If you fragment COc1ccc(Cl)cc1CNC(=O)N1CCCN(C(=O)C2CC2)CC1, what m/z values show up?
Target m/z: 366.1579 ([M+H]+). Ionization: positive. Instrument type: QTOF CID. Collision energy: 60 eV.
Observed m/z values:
mz,intensity,formula
84.0814,5,C5H10N+
89.0395,15,C7H5+
91.0548,6,C7H7+
99.0003,8,C5H4Cl+
101.1081,28,C5H13N2+
125.0160,100,C7H6Cl+
127.0874,9,C6H11N2O+
155.0267,10,C8H8ClO+
Collision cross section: 176.4
